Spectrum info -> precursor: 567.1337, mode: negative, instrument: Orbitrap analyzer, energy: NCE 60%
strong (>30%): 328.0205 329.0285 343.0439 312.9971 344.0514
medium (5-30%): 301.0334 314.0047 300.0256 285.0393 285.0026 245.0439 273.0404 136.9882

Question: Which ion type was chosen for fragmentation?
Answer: [M+HCOO]-
Question: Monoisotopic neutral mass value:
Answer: 522.1373
Question: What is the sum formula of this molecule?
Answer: C24H26O13
Question: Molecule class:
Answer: Isoflavonoid O-glycosides
Question: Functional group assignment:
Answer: phenol, alcohol, methoxy, glycoside, benzene ring
Question: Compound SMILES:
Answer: c1c(O)c(OC)cc(OC)c1-c1coc2cc(OC3OC(CO)C(O)C(O)C3O)c(OC)c(O)c2c1=O
